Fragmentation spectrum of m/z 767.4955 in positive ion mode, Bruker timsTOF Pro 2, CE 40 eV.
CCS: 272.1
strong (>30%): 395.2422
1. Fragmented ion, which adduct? [2M+Na]+
2. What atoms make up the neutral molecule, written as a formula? C21H32N4O2
